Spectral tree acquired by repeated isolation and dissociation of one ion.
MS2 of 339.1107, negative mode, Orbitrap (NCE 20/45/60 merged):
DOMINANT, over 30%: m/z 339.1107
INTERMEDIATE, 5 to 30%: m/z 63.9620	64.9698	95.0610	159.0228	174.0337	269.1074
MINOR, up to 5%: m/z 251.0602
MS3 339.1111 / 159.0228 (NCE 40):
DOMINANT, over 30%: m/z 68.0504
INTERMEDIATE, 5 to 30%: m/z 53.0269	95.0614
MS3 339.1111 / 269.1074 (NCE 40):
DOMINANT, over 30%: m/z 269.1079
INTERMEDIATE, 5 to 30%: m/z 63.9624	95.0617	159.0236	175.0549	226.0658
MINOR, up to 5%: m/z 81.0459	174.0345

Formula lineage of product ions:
C12H18F3N4O2S-, minus C7H11F3N2 gives C5H7N2O2S-
C12H18F3N4O2S-, minus CHF3 gives C11H17N4O2S-
{"adduct": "[M-H]-", "formula": "C12H19F3N4O2S", "smiles": "C1CC(NS(=O)(=O)c2c(C)cnn2C)CCN1CC(F)(F)F"}
